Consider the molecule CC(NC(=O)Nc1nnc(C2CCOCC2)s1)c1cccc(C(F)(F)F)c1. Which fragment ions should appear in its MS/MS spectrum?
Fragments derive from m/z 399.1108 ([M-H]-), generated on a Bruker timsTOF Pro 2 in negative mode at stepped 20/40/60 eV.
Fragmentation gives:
Moderate, 5-30% at m/z 72.9868.
Intense, 30-100% at m/z 184.0552 [C7H10N3OS-]	399.1095 [C17H18F3N4O2S-].
Collision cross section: 210.8
